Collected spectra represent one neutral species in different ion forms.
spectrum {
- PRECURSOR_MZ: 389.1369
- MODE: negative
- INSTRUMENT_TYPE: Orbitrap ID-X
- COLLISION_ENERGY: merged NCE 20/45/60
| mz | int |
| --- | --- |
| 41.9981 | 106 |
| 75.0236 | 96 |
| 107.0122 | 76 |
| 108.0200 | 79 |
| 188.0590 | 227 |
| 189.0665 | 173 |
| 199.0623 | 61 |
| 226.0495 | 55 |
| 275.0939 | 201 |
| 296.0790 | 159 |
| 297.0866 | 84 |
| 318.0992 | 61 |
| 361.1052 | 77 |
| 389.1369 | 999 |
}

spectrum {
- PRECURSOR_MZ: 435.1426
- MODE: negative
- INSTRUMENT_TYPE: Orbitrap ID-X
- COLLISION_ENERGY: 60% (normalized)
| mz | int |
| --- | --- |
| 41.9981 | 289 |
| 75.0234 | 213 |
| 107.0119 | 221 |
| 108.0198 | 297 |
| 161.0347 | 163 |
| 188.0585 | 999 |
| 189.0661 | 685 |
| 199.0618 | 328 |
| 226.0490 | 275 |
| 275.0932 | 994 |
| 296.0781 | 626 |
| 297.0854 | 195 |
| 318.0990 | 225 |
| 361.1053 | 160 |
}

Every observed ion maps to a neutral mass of 390.1442 from 389.1369 as [M-H]-; 390.1444 from 435.1426 as [M+HCOO]-.
Question: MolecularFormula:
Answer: C20H18N6O3
Question: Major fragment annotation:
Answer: from the [M-H]- precursor, 297.0866 C14H11N5O3-, 296.0790 C14H10N5O3-, 189.0665 C10H9N2O2-, 75.0236 C6H3-, 41.9981 CNO-
Question: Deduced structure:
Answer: CCn1c(=O)[nH]c2cc(C(=O)Nc3cnn(Cc4cccnc4)c3)ccc2c1=O
